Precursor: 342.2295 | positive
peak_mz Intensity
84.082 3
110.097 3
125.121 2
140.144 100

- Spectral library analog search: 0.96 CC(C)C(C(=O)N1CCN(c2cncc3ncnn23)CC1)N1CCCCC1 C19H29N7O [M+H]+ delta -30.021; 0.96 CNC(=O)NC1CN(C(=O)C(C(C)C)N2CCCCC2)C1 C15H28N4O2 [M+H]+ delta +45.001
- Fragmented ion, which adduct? [M+H]+
- Identify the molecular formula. C19H27N5O
- Marker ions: 84.082 = tetrahydropyridinium (piperidine type)
- In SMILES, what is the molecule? CC(C)C(C(=O)Nc1cnn(Cc2ccccn2)c1)N1CCCCC1
- MS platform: Bruker timsTOF Pro 2
- Collision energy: 40 eV
- CCS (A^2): 192.4
